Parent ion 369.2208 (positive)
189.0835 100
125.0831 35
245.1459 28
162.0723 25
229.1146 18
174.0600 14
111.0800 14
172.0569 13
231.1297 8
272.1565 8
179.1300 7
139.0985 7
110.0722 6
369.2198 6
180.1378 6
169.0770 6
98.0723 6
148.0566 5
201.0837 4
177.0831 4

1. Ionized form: [M+H]+
2. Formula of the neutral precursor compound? C20H25FN6
3. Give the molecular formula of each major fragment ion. 245.1459 C15H18FN2+, 189.0835 C11H10FN2+, 125.0831 C5H9N4+
4. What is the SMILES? CCc1nc(CN2Cc3cnn(-c4ccc(F)cc4)c3CC(C)(C)C2)n[nH]1
5. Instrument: Bruker timsTOF Pro 2
6. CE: 40 eV
7. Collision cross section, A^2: 192.0
